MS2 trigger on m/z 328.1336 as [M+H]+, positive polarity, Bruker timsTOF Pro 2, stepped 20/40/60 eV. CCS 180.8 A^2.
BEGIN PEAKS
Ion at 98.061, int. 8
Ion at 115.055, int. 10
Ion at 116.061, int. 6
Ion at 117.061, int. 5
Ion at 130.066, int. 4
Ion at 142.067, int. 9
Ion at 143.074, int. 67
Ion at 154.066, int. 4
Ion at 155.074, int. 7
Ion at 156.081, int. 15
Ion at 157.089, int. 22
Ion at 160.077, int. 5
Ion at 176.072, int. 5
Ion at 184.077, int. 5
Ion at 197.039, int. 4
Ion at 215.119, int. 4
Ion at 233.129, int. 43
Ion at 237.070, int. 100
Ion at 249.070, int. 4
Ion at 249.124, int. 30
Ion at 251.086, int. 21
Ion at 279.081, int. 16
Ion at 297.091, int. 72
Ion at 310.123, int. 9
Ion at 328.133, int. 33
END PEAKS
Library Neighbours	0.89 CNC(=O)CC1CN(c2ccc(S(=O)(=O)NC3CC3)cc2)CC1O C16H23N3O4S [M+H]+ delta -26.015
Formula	C14H21N3O4S
Smiles	CNC(=O)CC1CN(c2ccc(S(=O)(=O)NC)cc2)CC1O
